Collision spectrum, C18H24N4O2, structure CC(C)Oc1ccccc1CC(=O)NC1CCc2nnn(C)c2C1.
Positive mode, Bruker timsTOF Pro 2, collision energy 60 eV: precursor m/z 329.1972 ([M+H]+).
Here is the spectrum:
peak 136.0878 100, peak 93.0581 49, peak 179.0938 22, peak 77.0394 17, peak 107.0506 15, peak 108.0814 14, peak 79.0551 14, peak 106.0661 14
